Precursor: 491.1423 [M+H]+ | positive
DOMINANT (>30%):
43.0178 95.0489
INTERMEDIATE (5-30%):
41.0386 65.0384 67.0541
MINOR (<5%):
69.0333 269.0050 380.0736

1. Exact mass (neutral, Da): 490.1345
2. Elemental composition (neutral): C22H26N4O5S2
3. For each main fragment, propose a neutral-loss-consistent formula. 95.0489 C6H7O+, 67.0541 C5H7+, 65.0384 C5H5+, 43.0178 C2H3O+, 41.0386 C3H5+
4. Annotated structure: Cc1ccc(CNC(=O)C2CCN(S(=O)(=O)c3cc(-c4noc(C5CC5)n4)sc3C)CC2)o1
5. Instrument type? Orbitrap ID-X, MSn scans merged into one pseudo-MS2
6. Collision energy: merged NCE 15/20/40/60
